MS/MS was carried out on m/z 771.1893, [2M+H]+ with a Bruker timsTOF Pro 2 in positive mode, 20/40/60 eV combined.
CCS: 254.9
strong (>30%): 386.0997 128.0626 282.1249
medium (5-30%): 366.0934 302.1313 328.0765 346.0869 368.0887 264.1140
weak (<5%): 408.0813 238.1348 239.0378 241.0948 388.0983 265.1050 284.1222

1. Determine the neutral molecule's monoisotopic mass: 385.0908
2. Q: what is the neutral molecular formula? C16H17F2N3O4S
3. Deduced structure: Cc1[nH]nc(C(F)F)c1NS(=O)(=O)c1cc(C(=O)O)cc2c1CCCC2
4. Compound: 4-{[3-(difluoromethyl)-5-methyl-1H-pyrazol-4-yl]sulfamoyl}-5,6,7,8-tetrahydronaphthalene-2-carboxylic acid
